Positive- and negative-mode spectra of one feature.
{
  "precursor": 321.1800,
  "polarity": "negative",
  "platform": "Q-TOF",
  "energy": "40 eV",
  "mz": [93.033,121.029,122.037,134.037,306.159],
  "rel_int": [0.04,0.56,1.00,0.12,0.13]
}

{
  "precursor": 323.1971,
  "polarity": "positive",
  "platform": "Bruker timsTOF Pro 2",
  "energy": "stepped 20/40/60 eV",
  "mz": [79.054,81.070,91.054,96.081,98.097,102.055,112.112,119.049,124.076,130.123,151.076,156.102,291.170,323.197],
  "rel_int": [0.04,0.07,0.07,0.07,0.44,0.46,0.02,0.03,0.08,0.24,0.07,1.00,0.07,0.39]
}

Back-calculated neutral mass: 322.1873 from 321.1800 as [M-H]-, 322.1898 from 323.1971 as [M+H]+.
Formula	C17H26N2O4
Fragments	from the [M+H]+ precursor, 156.102 C8H14NO2+, 130.123 C7H16NO+, 124.076 C7H10NO+, 98.097 C6H12N+, 96.081 C6H10N+
Smiles	COc1cc(CCNC(=O)N2CCCC(OC)CC2)ccc1O
Name	N-[2-(4-hydroxy-3-methoxyphenyl)ethyl]-4-methoxyazepane-1-carboxamide
